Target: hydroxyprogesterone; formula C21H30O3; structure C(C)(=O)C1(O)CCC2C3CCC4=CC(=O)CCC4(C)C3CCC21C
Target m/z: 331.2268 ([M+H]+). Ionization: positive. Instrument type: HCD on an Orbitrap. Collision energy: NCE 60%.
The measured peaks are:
{43.0176, 319}
{67.0538, 60}
{69.0694, 61}
{79.0538, 208}
{81.0695, 210}
{83.0486, 65}
{91.0538, 82}
{93.0695, 74}
{95.0851, 73}
{97.0643, 973}
{105.0694, 107}
{107.0851, 66}
{109.0643, 999}
{119.0851, 78}
{123.0800, 143}
{131.0850, 62}
{145.1008, 87}
{147.1164, 55}
{159.1163, 49}
